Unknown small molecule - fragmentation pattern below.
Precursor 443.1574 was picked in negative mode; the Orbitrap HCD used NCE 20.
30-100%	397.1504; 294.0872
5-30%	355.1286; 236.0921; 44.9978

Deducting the [M+HCOO]- adduct from the precursor gives 443.1574 - 44.9982 = 398.1592 Da.
Mass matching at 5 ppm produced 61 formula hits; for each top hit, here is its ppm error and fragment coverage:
C20H22N4O5 +0.4 ppm, 100%
C17H23FN4O6 -2.4 ppm, 100%
C13H19F5N8O -2.5 ppm, 100%
Parsimony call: C20H22N4O5 (+0.4 ppm, RDBE 12) beats C17H23FN4O6, which covers the fragments equally but needs more heteroatom kinds.
Here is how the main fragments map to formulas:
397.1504 C20H21N4O5-, loss of formic acid from the adduct (CH2O2)
294.0872 C16H12N3O3-, loss of C5H11NO4
236.0921 C12H14NO4-, loss of C9H9N3O3
44.9978 CHO2-, loss of C20H22N4O5
Substructures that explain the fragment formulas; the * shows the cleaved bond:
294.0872 *C(=O)Cc1ccc(OC(=O)c2ccc(N=C(N)N)cc2)cc1
236.0921 *Oc1ccc(CC(=O)OCC(=O)N(C)C)cc1
The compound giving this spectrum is Camostat Mesilate, C20H22N4O5, SMILES CN(C)C(=O)COC(=O)Cc1ccc(OC(=O)c2ccc(N=C(N)N)cc2)cc1.
